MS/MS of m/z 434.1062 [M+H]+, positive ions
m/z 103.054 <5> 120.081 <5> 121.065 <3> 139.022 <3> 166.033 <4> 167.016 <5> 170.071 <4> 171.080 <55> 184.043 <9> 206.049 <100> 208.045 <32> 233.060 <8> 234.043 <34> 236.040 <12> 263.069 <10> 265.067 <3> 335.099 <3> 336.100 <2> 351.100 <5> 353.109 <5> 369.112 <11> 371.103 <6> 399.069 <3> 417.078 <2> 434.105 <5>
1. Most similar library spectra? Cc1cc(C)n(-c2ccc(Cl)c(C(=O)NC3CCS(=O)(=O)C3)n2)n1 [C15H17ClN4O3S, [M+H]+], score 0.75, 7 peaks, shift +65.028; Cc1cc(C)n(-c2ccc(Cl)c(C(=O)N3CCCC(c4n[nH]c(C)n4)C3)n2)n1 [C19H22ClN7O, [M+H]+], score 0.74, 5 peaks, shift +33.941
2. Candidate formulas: C19H20ClN5O3S (+3.2 ppm), C15H18F3N7OS2 (+5.3 ppm), C12H16F5N7O3S (+7.8 ppm), C12H24F4NO7PS (+9.7 ppm); 259 CHNOPSFCl formulas within 10 ppm
3. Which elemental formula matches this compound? C19H20ClN5O3S
4. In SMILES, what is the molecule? Cc1cc(C)n(-c2ccc(Cl)c(C(=O)NCCc3ccc(S(N)(=O)=O)cc3)n2)n1
5. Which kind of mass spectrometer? Bruker timsTOF Pro 2
6. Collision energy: 40 eV
7. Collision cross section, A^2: 189.2
